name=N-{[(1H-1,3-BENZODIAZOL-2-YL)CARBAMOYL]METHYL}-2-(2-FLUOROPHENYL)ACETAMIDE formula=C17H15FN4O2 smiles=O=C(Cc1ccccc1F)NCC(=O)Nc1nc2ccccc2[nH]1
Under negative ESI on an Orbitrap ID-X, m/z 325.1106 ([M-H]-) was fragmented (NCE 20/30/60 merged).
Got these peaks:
	132.056: 100 (C7H6N3-)
	189.077: 99 (C9H9N4O-)
	192.046: 6
	325.110: 16 (C17H14FN4O2-)
